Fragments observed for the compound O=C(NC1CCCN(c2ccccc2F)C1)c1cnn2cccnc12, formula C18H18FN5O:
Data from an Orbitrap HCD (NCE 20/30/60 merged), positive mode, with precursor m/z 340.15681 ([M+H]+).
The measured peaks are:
m/z	Rel. Int.	Ion
122.03970	14	C7H5FN+
124.05539	7	C7H7FN+
136.05517	6	C8H7FN+
146.03475	48	C7H4N3O+
150.07103	11	C9H9FN+
178.10281	100	C11H13FN+
340.15674	42	C18H19FN5O+
